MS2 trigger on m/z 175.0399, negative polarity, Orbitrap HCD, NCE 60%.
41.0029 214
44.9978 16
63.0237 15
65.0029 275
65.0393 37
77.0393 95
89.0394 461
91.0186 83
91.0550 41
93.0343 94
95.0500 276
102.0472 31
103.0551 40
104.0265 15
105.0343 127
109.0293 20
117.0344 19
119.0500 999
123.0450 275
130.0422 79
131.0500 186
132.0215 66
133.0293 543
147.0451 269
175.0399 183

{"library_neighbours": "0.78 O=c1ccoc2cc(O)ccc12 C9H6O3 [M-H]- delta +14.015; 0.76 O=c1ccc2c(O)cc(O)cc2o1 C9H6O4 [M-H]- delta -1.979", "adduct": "[M-H]-", "neutral_mass": "176.0473", "candidate_formulas": "C8H10F2S (+0.3 ppm), C10H8O3 (-1.0 ppm), C5H9ClN4O (+3.9 ppm)", "formula": "C10H8O3", "precursor_ion": "C10H7O3-", "fragments": "147.0451 C9H7O2-, 133.0293 C8H5O2-, 119.0500 C8H7O-", "class": "Phenylpropanoids and polyketides > Coumarins and derivatives > Hydroxycoumarins", "np_class": "Shikimates and Phenylpropanoids / Coumarins", "groups": "phenol; benzene ring", "smiles": "Cc1cc(=O)oc2cc(O)ccc12", "name": "4-methylumbelliferone"}
